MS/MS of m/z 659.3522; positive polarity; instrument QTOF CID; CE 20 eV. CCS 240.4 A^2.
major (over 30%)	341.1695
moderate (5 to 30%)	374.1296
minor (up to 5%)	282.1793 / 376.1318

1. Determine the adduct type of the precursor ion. [2M+Na]+
2. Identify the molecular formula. C15H22N6O2
3. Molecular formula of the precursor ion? C30H44N12NaO4+
4. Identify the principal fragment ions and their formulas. 341.1695 C15H22N6NaO2+
